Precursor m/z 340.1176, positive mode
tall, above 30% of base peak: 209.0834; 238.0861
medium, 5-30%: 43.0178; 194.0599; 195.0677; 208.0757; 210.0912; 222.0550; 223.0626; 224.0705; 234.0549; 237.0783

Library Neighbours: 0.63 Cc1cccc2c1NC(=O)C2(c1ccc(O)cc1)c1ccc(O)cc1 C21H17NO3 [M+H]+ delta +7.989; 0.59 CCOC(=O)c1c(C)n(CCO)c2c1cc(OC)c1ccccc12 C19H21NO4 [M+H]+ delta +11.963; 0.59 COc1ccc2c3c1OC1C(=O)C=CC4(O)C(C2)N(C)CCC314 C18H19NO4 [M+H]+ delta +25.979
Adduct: [M+H]+
Formula: C19H17NO5
Fragments: 238.0861 C15H12NO2+, 237.0783 C15H11NO2+, 234.0549 C15H8NO2+
Class: Phenol ethers / Anisoles
Smiles: OC(=O)Cc1onc(-c2ccc(OC)cc2)c1-c1ccc(OC)cc1
Name: mofezolac
Instrument: Orbitrap ID-X
Collision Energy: 60% (normalized)
